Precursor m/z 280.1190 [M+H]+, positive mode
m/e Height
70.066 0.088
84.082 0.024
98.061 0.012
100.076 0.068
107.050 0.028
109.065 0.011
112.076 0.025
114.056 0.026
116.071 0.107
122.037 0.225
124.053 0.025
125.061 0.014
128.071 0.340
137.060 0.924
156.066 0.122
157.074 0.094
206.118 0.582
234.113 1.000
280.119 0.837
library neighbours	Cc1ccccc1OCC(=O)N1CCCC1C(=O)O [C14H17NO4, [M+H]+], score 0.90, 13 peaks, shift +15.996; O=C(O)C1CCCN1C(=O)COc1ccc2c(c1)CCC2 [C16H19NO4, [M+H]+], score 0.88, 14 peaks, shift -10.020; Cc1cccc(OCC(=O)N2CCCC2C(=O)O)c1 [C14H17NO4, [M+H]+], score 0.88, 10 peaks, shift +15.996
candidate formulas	C15H21NS2 (+0.7 ppm), C14H17NO5 (+3.8 ppm), C9H17F4NO4 (+8.4 ppm), C7H17F4N5S (-8.4 ppm); 20 CHNOPSFCl formulas within 10 ppm
formula	C14H17NO5
fragments	234.113 C13H16NO3+, 206.118 C12H16NO2+, 157.074 C7H11NO3+, 156.066 C7H10NO3+, 137.060 C8H9O2+, 128.071 C6H10NO2+, 122.037 C7H6O2+, 116.071 C5H10NO2+
diagnostic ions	70.066 = pyrrolinium (proline/pyrrolidine immonium)
smiles	COc1ccccc1OCC(=O)N1CCCC1C(=O)O
instrument	Bruker timsTOF Pro 2
collision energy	20 eV
